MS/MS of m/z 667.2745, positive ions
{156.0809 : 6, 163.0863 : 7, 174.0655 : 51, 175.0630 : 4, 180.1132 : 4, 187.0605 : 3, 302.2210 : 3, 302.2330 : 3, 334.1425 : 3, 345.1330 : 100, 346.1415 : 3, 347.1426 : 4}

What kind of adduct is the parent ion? [2M+Na]+
Identify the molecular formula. C18H18N4O2
Functional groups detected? amide; aniline nitrogen; nitrile; benzene ring; pyridine
Structure, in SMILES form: N#Cc1ccccc1N1CCCN(C(=O)c2ccc(O)nc2)CC1
Best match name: 2-[4-(6-hydroxypyridine-3-carbonyl)-1,4-diazepan-1-yl]benzonitrile
Instrument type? Bruker timsTOF Pro 2
Energy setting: 60 eV
CCS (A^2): 254.8
